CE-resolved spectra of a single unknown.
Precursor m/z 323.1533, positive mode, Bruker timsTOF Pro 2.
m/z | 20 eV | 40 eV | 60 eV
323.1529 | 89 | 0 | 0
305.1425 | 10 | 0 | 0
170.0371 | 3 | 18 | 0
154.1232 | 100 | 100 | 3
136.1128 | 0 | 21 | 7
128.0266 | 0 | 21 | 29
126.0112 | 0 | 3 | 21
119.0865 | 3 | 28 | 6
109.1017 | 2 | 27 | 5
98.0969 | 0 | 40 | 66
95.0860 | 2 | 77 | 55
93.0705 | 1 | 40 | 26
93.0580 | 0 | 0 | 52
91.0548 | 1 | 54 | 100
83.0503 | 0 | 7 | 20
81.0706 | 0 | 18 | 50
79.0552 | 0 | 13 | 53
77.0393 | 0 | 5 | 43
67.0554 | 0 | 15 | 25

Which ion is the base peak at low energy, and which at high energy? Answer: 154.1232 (C9H16NO+) and 91.0548 (C7H7+), respectively.
Question: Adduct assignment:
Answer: [M+H]+
Question: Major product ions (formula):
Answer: 305.1425 C17H22ClN2O+; 170.0371 C8H9ClNO+; 154.1232 C9H16NO+; 136.1128 C9H14N+; 128.0266 C6H7ClN+; 126.0112 C6H5ClN+; 119.0865 C9H11+; 109.1017 C8H13+
Question: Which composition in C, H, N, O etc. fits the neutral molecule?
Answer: C17H23ClN2O2
Question: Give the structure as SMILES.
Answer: O=C(CCN1CCCCC1C1(O)CC1)Nc1ccccc1Cl
